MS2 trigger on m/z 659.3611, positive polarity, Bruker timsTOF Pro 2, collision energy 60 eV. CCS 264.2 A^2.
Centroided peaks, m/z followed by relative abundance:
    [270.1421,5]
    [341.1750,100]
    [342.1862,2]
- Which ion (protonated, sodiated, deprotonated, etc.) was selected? [2M+Na]+
- Determine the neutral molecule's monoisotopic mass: 318.1856
- Molecular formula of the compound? C17H23FN4O
